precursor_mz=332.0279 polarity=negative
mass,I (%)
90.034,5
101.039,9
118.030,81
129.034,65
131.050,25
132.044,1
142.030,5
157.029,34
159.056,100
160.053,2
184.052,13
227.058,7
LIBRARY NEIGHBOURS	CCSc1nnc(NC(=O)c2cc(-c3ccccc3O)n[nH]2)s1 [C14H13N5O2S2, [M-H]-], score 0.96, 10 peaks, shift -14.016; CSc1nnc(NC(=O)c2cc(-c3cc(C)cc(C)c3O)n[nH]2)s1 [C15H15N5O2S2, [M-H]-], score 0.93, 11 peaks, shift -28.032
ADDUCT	[M-H]-
NEUTRAL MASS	333.0354
CANDIDATE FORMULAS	C13H11N5O2S2 (-0.7 ppm), C13H5F6N3O (+4.5 ppm), C12H16Cl2F3NS (+5.8 ppm), C18H8FN3OS (-6.1 ppm), C12H7F4N3O4 (-6.3 ppm); 93 CHNOPSFCl formulas within 10 ppm
FORMULA	C13H11N5O2S2
FRAGMENTS	184.052 C10H6N3O-; 159.056 C9H7N2O-; 142.030 C9H4NO-
RDBE	11
SMILES	c1(-c2cc(C(=O)Nc3nnc(SC)s3)[nH]n2)ccccc1O
INSTRUMENT	Bruker timsTOF Pro 2
COLLISION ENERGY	60 eV
CCS	174.3
